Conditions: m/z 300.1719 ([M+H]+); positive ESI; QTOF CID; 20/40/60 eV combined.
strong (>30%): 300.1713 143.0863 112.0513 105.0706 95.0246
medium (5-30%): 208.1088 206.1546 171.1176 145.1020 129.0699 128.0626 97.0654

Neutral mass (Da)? 299.1634. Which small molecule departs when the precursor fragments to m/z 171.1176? C4H7N3O2. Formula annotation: C17H21N3O2. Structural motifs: amide; benzene ring; pyrazole. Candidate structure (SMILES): Cc1ccccc1C1(CNC(=O)c2cn[nH]c2)CCOCC1.
